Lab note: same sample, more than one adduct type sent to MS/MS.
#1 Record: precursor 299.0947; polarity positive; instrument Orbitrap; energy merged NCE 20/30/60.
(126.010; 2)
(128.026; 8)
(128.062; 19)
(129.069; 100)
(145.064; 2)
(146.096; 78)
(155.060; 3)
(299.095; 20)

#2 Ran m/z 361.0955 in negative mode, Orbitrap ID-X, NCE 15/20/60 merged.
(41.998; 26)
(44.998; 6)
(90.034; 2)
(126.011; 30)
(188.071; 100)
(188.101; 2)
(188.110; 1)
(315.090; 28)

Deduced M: 316.0980 from 299.0947 as [M+H-H2O]+; 316.0973 from 361.0955 as [M+HCOO]-.
Q: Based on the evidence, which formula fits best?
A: C17H17ClN2O2
Q: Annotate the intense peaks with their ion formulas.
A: from the [M+H-H2O]+ precursor, 146.096 C10H12N+, 129.069 C10H9+, 128.062 C10H8+, 128.026 C6H7ClN+
Q: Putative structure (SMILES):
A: O=C(NCC1(O)CCc2ccccc21)Nc1ccccc1Cl
